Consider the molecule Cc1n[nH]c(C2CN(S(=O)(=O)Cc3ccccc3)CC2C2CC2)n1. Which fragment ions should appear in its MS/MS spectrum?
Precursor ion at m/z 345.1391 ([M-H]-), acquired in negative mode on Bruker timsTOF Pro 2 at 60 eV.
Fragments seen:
30-100%: 133.012 148.088 [C8H10N3-]
5-30%: 117.045 [C7H5N2-] 132.057 [C7H6N3-] 146.073 [C8H8N3-] 191.131 [C10H15N4-]
0-5%: 108.057 [C5H6N3-] 187.057
Collision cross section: 188.6
